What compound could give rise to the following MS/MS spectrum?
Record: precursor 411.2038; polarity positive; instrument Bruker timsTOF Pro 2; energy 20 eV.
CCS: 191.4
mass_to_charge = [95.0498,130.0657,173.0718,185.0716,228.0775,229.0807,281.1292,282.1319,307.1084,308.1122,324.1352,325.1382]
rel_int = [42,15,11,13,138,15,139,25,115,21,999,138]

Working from [M+H]+: M = 411.2038 - 1.0073 = 410.1965 Da.
Q: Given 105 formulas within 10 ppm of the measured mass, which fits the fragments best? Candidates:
C19H27FN4O5 -0.1 ppm, 92%
C13H28FN8O4P +2.5 ppm, 91%
C22H26N4O4 +2.7 ppm, 99%
C20H23FN8O -3.3 ppm, 92%
Highest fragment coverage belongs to C22H26N4O4, which deviates by +2.7 ppm and has RDBE 12.
Interpreting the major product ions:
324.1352 C18H18N3O3+, loss of morpholine (C4H9NO)
307.1084 C18H15N2O3+, loss of C4H12N2O
281.1292 C17H17N2O2+, loss of C5H10N2O2
228.0775 C12H10N3O2+, loss of C10H17NO2
95.0498 C6H7O+, loss of C16H20N4O3
The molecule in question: 1-({[2-(5-methylfuran-2-yl)-2-(morpholin-4-yl)ethyl]carbamoyl}methyl)-1H-indole-3-carboxamide (C22H26N4O4), SMILES Cc1ccc(C(CNC(=O)Cn2cc(C(N)=O)c3ccccc32)N2CCOCC2)o1.
